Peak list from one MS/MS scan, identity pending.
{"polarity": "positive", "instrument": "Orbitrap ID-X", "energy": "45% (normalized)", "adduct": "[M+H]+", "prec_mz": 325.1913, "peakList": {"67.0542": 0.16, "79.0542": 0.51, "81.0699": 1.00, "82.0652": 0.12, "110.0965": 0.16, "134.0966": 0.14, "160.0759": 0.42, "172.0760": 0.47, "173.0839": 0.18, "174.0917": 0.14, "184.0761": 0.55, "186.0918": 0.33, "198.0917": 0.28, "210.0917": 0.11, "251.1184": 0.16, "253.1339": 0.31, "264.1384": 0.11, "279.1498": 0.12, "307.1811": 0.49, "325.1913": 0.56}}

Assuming [M+H]+, what neutral mass results? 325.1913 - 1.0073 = 324.1840 Da.
How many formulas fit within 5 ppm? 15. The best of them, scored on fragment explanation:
C11H26FN6O2P +0.4 ppm, 80%
C20H24N2O2 +0.8 ppm, 100%
C10H22F2N8O2 +2.0 ppm, 90%
C15H25ClN6 +3.4 ppm, 69%
C10H25FN8OS -4.9 ppm, 53%
The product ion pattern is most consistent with C20H24N2O2 (mass error +0.8 ppm, RDBE 10).
Working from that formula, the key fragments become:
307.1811 C20H23N2O+, loss of water (H2O)
253.1339 C16H17N2O+, loss of C4H8O
198.0917 C13H12NO+, loss of C7H13NO
186.0918 C12H12NO+, loss of C8H13NO
184.0761 C12H10NO+, loss of C8H15NO
172.0760 C11H10NO+, loss of C9H15NO
160.0759 C10H10NO+, loss of C10H15NO
81.0699 C6H9+, loss of C14H16N2O2
79.0542 C6H7+, loss of C14H18N2O2
Fragment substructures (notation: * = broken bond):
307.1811 *C(c1ccnc2ccc(OC)cc12)C1CC2CCN1CC2C=C
172.0760 *C(*)c1ccnc2ccc(OC)cc12
160.0759 *c1ccnc2ccc(OC)cc12
Which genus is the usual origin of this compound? Cinchona
Identified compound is 6'-Methoxycinchonan-9-ol; C20H24N2O2; C=CC1CN2CCC1CC2C(O)c1ccnc2ccc(OC)cc12
